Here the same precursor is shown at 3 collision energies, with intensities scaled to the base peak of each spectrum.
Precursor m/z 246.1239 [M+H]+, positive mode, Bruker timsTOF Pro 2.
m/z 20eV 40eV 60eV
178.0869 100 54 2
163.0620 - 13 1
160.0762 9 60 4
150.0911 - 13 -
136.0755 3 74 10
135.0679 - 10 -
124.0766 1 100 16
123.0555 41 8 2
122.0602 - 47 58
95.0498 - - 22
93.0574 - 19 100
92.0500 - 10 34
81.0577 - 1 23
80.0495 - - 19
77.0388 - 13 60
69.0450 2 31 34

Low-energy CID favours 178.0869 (C10H12NO2+), whereas high-energy CID favours 93.0574 (C6H7N+).
fragments: 178.0869 C10H12NO2+; 163.0620 C9H9NO2+; 160.0762 C10H10NO+; 150.0911 C9H12NO+; 136.0755 C8H10NO+; 124.0766 C7H10NO+; 123.0555 C6H7N2O+; 122.0602 C7H8NO+
formula: C13H15N3O2
smiles: COc1ccc(NC(=O)CCn2cccn2)cc1
